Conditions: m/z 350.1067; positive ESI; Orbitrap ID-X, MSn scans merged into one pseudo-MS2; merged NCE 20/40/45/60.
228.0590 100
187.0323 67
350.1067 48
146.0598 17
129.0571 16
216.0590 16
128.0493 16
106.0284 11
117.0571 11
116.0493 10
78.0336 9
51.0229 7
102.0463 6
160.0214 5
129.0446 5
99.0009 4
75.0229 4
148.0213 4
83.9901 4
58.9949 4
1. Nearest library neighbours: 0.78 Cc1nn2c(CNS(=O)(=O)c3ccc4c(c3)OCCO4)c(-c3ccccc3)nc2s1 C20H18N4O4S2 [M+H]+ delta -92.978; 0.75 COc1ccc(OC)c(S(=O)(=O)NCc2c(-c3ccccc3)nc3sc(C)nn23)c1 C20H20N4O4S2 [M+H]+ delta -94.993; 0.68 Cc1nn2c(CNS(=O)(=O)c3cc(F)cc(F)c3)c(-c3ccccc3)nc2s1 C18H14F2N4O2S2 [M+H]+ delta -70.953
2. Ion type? [M+H]+
3. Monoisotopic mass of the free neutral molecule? 349.0997
4. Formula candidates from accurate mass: C18H15N5OS (-0.9 ppm), C17H19NO5S (+2.9 ppm), C19H16N3O2P (+4.0 ppm), C13H19NO10 (-4.2 ppm); 40 CHNOPSFCl formulas within 5 ppm
5. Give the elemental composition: C18H15N5OS
6. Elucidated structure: Cc1nn2c(CNC(=O)c3cccnc3)c(-c3ccccc3)nc2s1
7. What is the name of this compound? N-({2-METHYL-6-PHENYLIMIDAZO[2,1-B][1,3,4]THIADIAZOL-5-YL}METHYL)PYRIDINE-3-CARBOXAMIDE
